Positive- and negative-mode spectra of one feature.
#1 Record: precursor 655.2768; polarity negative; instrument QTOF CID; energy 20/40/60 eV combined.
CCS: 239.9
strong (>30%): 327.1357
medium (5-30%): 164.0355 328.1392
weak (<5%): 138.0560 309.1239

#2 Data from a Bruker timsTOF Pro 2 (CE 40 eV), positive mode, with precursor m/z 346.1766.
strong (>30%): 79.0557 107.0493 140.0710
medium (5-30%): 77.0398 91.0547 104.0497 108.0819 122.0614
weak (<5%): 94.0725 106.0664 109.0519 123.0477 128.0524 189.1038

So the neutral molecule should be 328.1420 from 655.2768 as [2M-H]-, 328.1428 from 346.1766 as [M+NH4]+.
- Suggest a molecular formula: C18H20N2O4
- Which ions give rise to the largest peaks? from the [2M-H]- precursor, 327.1357 C18H19N2O4-, 164.0355 C8H6NO3-
- Proposed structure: Cc1cc(O)cc(=O)n1CC(=O)NC1c2ccccc2CCC1O
